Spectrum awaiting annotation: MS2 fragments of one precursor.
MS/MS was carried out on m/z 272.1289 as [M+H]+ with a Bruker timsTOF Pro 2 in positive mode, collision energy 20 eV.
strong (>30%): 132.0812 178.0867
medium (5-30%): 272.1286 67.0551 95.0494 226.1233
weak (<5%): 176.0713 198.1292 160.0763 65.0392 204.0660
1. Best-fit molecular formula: C16H17NO3
2. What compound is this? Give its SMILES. c1cccc2c1N(C(=O)C1CC=CC1)CCC2C(=O)O
